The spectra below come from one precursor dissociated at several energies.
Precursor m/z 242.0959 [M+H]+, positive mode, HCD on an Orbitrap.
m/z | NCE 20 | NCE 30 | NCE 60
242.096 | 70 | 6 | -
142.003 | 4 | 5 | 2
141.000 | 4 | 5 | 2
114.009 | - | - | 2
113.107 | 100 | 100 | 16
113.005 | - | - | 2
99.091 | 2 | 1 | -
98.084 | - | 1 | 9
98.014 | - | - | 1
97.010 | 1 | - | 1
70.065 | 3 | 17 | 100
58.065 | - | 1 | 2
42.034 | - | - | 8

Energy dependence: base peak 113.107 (C6H13N2+) at low CE -> 70.065 (C4H8N+) at high CE.
Question: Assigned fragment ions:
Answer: 113.107 C6H13N2+; 70.065 C4H8N+
Question: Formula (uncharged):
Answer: C10H15N3O2S
Question: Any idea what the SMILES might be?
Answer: CN1CCN(Cc2nc(C(=O)O)cs2)CC1
